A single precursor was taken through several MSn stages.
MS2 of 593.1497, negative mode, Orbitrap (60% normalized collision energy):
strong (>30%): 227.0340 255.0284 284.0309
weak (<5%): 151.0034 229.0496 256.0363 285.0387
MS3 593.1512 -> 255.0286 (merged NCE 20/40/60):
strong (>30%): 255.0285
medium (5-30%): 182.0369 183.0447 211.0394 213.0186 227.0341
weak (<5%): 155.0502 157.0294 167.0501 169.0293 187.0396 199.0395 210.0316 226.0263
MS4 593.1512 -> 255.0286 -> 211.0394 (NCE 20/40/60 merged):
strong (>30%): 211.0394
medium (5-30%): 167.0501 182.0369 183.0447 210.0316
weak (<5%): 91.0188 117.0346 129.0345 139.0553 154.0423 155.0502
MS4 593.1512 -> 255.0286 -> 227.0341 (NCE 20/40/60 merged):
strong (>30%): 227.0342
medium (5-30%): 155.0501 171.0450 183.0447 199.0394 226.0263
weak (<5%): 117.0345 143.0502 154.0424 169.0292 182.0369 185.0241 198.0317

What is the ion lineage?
C27H29O15- -(C13H22O10)-> C14H7O5- -(CO2)-> C13H7O3-
C27H29O15- -(C13H22O10)-> C14H7O5- -(CO)-> C13H7O4-
Q: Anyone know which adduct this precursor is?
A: [M-H]-
Q: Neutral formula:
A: C27H30O15
Q: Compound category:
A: Flavonoid glycosides
Q: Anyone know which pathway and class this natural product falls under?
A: Shikimates and Phenylpropanoids / Flavonoids
Q: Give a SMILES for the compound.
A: OC1C(CO)OC(Oc2cc(O)c3c(=O)c(O)c(-c4ccc(O)cc4)oc3c2)C(OC2OC(C)C(O)C(O)C2O)C1O
Q: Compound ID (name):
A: kaempferol-7-O-hexosyl(1-2)deoxyhexoside
